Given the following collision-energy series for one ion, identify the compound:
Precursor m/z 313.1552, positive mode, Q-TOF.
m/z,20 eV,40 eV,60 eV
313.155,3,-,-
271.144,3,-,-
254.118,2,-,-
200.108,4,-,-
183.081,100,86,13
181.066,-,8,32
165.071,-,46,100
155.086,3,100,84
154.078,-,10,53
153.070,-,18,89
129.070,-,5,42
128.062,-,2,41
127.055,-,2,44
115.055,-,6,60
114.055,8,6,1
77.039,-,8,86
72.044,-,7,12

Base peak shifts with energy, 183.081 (C13H11O+) first, then 165.071 (C13H9+) at the top of the ramp.
Which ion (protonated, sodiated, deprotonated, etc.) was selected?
[M+H]+
Which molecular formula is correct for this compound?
C18H20N2O3
Any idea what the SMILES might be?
CC(=O)NCCC(=O)NCc1ccccc1Oc1ccccc1
